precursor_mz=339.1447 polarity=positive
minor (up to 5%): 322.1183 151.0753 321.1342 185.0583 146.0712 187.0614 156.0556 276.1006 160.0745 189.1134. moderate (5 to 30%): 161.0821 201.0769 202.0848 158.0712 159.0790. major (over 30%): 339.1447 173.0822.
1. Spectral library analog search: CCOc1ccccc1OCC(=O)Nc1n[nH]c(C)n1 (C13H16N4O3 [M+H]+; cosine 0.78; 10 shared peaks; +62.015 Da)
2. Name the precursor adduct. [M+H]+
3. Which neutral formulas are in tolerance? C18H18N4O3 (-1.4 ppm), C17H26Cl2F2 (-1.6 ppm), C12H23ClF4N2O2 (-2.9 ppm); 29 CHNOPSFCl formulas within 5 ppm
4. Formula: C18H18N4O3
5. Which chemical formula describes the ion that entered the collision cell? C18H19N4O3+
6. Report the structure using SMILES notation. CCOc1ccccc1OCC(=O)NN=C1N=C(N)c2ccccc21
7. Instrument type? Orbitrap ID-X
8. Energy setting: NCE 20
